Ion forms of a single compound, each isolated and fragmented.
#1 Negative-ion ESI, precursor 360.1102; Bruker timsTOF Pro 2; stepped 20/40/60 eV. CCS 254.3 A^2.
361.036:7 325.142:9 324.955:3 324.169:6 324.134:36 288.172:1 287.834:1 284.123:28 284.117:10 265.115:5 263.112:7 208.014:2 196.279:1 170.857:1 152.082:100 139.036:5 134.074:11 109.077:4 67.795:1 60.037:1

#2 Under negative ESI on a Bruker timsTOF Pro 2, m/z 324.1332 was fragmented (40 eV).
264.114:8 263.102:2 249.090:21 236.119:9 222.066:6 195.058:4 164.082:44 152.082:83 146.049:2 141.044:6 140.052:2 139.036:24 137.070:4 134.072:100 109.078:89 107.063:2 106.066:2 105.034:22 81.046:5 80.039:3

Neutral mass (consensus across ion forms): 325.1408 from 360.1102 as [M+Cl]-, 325.1405 from 324.1332 as [M-H]-
{"formula": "C16H18F3N3O", "fragments": "from the [M-H]- precursor, 164.082 C8H10N3O-, 152.082 C7H10N3O-, 139.036 C8H5F2-, 134.072 C7H8N3-, 109.078 C6H9N2-", "name": "3-propyl-N-(3,3,3-trifluoro-2-phenylpropyl)-1H-pyrazole-5-carboxamide", "smiles": "CCCc1cc(C(=O)NCC(c2ccccc2)C(F)(F)F)[nH]n1"}
